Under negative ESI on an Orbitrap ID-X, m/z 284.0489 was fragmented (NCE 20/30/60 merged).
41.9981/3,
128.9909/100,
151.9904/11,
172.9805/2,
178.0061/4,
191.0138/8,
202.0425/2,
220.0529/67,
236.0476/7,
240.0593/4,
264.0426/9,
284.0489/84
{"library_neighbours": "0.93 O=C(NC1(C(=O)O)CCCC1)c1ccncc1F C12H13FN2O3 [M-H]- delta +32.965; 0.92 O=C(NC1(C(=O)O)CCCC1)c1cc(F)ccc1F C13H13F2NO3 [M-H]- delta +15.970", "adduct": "[M-H]-", "formula": "C13H13ClFNO3", "rdbe": "7", "groups": "carboxylic acid, amide, benzene ring, aryl fluoride, aryl chloride", "smiles": "C1(NC(=O)c2cc(Cl)ccc2F)(C(=O)O)CCCC1"}
